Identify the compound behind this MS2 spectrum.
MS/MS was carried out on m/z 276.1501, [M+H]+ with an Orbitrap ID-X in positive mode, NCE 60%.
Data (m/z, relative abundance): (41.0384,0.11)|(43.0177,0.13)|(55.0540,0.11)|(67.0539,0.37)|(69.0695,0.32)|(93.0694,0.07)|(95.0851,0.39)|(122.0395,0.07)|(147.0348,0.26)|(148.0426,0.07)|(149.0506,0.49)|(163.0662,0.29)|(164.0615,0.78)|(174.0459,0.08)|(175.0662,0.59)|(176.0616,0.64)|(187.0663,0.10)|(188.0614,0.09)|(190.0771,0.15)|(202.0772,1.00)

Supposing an [M+H]+ ion, M works out to 276.1501 - 1.0073 = 275.1428 Da.
Filtering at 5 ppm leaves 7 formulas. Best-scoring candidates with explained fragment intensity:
C15H18FN3O -2.1 ppm, 100%
C18H17N3 +2.1 ppm, 67%
C8H15F2N9 +3.5 ppm, 73%
C10H21N5O2S +4.5 ppm, 100%
Fragment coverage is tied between C15H18FN3O and C10H21N5O2S; the assignment is C15H18FN3O (-2.1 ppm, RDBE 8).
Main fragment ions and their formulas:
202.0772 C11H9FN3+, loss of C4H10O
176.0616 C9H7FN3+, loss of C6H12O
175.0662 C10H8FN2+, loss of C5H11NO
164.0615 C8H7FN3+, loss of C7H12O
149.0506 C8H6FN2+, loss of C7H13NO
147.0348 C8H4FN2+, loss of C7H15NO
95.0851 C7H11+, loss of C8H8FN3O
69.0695 C5H9+, loss of C10H10FN3O
67.0539 C5H7+, loss of C10H12FN3O
For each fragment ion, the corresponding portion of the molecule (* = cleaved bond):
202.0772 *CC(*)CNc1ncnc2ccc(F)cc12
176.0616 *CNc1ncnc2ccc(F)cc12
164.0615 *Nc1ncnc2ccc(F)cc12
149.0506 *c1ncnc2ccc(F)cc12
Record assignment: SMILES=CC1(C)CCC(CNc2ncnc3ccc(F)cc23)O1; formula=C15H18FN3O
